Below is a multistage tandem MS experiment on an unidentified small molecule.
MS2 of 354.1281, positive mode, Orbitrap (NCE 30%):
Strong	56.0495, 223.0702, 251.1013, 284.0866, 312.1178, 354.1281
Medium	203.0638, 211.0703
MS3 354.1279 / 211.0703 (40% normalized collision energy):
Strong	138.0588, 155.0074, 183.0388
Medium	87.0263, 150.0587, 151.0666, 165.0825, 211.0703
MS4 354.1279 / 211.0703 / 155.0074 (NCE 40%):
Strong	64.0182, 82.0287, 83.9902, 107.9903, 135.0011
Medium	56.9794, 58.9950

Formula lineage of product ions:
C16H21FN3O3S+, minus C6H9NO3 gives C10H12FN2S+, minus C4H8 gives C6H4FN2S+
1. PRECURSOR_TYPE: [M+H]+
2. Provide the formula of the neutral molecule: C16H20FN3O3S
3. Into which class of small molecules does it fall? Organoheterocyclic compounds > Thiazinanes > Thiomorpholines
4. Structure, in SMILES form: CC(=O)NCC1CN(c2ccc(N3CCSCC3)c(F)c2)C(=O)O1
5. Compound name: Sutezolid
